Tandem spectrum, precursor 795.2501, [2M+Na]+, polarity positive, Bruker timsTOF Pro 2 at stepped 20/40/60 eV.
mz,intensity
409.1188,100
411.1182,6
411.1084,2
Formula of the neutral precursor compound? C20H22N2O4S
